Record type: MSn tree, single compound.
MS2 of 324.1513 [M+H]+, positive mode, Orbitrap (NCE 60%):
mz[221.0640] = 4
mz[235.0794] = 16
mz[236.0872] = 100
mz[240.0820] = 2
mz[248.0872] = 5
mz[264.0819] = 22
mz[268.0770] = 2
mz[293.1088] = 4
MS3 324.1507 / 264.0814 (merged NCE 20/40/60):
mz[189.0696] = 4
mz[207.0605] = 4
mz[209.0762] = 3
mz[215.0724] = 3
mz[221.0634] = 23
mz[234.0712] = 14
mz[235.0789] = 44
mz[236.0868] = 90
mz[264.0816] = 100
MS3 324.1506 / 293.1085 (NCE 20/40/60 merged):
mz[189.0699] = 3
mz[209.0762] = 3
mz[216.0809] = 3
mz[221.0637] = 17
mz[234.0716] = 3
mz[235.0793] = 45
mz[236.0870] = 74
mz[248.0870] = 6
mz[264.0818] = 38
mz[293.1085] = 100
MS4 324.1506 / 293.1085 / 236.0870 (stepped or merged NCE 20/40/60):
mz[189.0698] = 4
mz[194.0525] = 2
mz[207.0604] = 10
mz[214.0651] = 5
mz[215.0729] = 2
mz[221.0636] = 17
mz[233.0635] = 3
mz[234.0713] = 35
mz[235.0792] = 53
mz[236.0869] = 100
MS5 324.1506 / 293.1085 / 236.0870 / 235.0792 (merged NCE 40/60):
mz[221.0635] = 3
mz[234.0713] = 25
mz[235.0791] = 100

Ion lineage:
C19H19FN3O+, minus C2H8N2 gives C17H11FNO+
C19H19FN3O+, minus CH5N gives C18H14FN2O+, minus C2H3NO gives C16H11FN+, minus H gives C16H10FN+
Question: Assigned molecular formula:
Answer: C19H18FN3O
Question: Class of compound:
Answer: Organoheterocyclic compounds > Indoles and derivatives > Indoles
Question: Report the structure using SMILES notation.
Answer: CNCc1ccc(-c2[nH]c3cc(F)cc4c3c2CCNC4=O)cc1
Question: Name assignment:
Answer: Rucaparib
